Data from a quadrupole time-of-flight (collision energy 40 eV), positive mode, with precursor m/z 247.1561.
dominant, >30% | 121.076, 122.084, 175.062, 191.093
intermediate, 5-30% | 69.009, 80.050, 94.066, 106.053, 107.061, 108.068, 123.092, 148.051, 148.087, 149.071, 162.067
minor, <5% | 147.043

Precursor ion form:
[M+H]+
Candidate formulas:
C10H19FN4O2 (-1.5 ppm), C13H18N4O (+3.1 ppm), C11H23N2O2P (-3.6 ppm), C13H26S2 (+5.0 ppm); 7 CHNOPSFCl formulas within 10 ppm
Suggest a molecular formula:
C13H18N4O
Predicted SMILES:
CN(C)c1cncc(-c2nc(C(C)(C)C)no2)c1
